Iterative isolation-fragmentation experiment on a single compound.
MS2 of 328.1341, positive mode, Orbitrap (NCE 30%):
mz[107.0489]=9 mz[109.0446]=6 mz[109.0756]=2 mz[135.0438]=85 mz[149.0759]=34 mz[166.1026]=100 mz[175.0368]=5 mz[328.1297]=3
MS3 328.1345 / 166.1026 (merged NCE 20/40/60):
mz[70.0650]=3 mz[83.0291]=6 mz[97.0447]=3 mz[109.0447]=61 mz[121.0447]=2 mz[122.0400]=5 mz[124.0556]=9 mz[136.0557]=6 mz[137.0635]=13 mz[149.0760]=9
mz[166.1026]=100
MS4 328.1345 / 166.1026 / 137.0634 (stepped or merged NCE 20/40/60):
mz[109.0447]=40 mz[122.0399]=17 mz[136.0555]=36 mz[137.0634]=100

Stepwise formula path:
C19H19FNO3+, minus C9H6O3 gives C10H13FN+, minus C2H5 gives C8H8FN+
adduct: [M+H]+
formula: C19H18FNO3
smiles: O=C(NCC1(c2ccc(F)cc2)CC1)C1COc2ccccc2O1
